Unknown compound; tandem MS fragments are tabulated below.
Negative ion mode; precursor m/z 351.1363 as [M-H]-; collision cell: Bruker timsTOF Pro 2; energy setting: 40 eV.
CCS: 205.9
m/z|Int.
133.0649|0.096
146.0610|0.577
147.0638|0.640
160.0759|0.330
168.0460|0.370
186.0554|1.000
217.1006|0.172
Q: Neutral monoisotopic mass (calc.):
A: 352.1423
Q: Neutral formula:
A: C20H20N2O4
Q: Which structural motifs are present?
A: carboxylic acid, amide, lactam, benzene ring
Q: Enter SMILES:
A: CN(Cc1ccc(C(=O)O)cc1)C(=O)CN1C(=O)CCc2ccccc21
